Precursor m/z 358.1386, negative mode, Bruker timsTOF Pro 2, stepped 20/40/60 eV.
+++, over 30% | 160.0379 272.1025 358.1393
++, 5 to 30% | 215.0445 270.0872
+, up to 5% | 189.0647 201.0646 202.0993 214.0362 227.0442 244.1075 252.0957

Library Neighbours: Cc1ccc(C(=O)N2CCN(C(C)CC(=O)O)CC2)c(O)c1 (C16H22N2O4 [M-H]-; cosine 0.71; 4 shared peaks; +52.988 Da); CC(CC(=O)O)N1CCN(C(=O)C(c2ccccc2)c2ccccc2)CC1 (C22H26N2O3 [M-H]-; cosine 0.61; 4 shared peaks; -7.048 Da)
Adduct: [M-H]-
Candidate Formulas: C11H26N3O8P (+0.3 ppm), C16H20F3N3O3 (+0.6 ppm), C11H21ClF3N7O (+2.9 ppm), C13H29NO6S2 (+6.3 ppm); 71 CHNOPSFCl formulas within 10 ppm
Formula: C16H20F3N3O3
Fragments: 272.1025 C12H13F3N3O-; 270.0872 C12H11F3N3O-; 252.0957 C12H12F2N3O-; 215.0445 C9H6F3N2O-; 189.0647 C8H8F3N2-; 160.0379 C7H5F3N-
Smiles: Cc1nc(C(F)(F)F)ccc1C(=O)N1CCN(C(C)CC(=O)O)CC1
